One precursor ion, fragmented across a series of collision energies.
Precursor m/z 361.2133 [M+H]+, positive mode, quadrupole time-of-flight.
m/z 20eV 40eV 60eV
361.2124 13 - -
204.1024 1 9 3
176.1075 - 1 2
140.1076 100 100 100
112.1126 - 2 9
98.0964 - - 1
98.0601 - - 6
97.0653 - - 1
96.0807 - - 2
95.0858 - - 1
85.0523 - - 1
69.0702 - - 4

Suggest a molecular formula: C20H28N2O4. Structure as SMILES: CC(C)(C)C(=O)Nc1cccc(C(=O)OCCN2CCCCCC2=O)c1.
